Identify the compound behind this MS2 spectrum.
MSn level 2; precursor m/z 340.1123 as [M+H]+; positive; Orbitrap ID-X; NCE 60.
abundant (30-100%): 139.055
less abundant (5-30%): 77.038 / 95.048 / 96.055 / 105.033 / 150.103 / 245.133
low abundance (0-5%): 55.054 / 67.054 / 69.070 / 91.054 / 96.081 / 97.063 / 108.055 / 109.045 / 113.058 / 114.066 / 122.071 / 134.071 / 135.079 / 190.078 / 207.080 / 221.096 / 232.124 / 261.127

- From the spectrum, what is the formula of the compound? C15H18FN3O3S
- SMILES: COc1ccc(CS(=O)(=O)c2nnc3n2CCCCC3)cc1F
